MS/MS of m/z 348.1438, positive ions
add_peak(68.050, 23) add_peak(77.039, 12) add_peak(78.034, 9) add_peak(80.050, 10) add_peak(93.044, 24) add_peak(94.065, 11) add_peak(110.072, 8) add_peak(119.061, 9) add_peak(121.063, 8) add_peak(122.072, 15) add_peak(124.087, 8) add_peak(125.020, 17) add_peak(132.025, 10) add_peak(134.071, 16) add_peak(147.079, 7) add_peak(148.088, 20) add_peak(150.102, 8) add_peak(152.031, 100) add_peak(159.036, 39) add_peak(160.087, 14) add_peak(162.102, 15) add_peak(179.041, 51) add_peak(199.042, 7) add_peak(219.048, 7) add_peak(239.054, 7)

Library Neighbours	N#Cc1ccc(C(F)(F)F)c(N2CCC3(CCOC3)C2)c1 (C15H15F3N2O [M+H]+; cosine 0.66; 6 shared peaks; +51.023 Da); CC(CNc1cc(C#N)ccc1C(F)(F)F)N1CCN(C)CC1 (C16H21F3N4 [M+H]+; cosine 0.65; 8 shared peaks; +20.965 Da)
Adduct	[M+H]+
Candidate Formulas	C9H23FN5O6P (-1.4 ppm), C17H16F3N5 (+2.1 ppm), C15H26Cl2F3N (-8.4 ppm); 65 CHNOPSFCl formulas within 10 ppm
Formula	C17H16F3N5
Precursor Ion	C17H17F3N5+
Fragments	179.041 C9H5F2N2+, 159.036 C9H4FN2+, 152.031 C8H4F2N+, 148.088 C8H10N3+, 93.044 C5H5N2+
Smiles	N#Cc1ccc(C(F)(F)F)c(NCc2nnc(C3CC3)n2C2CC2)c1
Instrument	Bruker timsTOF Pro 2
Collision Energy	60 eV
Ccs	179.2
